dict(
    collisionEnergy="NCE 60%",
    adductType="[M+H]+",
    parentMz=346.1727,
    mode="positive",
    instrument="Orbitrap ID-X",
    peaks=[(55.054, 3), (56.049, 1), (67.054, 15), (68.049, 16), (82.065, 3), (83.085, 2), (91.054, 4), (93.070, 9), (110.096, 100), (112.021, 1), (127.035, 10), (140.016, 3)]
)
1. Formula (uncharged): C19H21F2N3O
2. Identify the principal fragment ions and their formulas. 127.035 C7H5F2+, 110.096 C7H12N+, 93.070 C7H9+, 68.049 C4H6N+, 67.054 C5H7+
3. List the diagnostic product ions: 91.054 = benzyl/tropylium
4. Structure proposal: Cc1cnn(C2CC3CCC(C2)N3C(=O)Cc2ccc(F)cc2F)c1
